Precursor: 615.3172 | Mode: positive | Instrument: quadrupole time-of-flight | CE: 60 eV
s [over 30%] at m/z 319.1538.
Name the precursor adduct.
[2M+Na]+
Identify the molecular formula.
C17H20N4O
